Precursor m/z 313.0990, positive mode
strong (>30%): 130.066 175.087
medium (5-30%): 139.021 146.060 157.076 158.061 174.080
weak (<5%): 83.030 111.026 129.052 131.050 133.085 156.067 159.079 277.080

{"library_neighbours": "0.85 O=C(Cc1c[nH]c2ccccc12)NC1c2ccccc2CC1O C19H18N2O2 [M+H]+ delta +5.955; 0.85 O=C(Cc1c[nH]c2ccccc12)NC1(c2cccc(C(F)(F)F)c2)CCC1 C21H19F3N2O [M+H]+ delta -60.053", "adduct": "[M+H]+", "formula": "C17H13FN2O3", "precursor_ion": "C17H14FN2O3+", "fragments": "157.076 C10H9N2+; 146.060 C9H8NO+; 139.021 C7H4FO2+", "smiles": "O=C(NCc1cc(=O)[nH]c2ccccc12)c1c(O)cccc1F", "instrument": "Bruker timsTOF Pro 2", "collision_energy": "40 eV", "ccs": "173.8"}
